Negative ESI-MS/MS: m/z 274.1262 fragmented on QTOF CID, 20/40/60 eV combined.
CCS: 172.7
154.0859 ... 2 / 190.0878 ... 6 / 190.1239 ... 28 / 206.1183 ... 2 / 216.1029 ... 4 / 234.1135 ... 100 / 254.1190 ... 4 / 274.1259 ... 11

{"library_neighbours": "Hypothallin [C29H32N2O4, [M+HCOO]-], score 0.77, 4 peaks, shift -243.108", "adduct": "[M-H]-", "neutral_mass": "275.1333", "candidate_formulas": "C13H19F2NO3 (+0.6 ppm), C6H19F2N7OS (-1.9 ppm), C16H18FNO2 (+4.8 ppm), C19H17NO (+8.9 ppm), C11H18F5NO (+9.5 ppm); 16 CHNOPSFCl formulas within 10 ppm", "formula": "C13H19F2NO3", "groups": "carboxylic acid; amide; piperidine", "smiles": "CC1C(C(=O)N2CCCC(CCC(=O)O)C2)C1(F)F"}
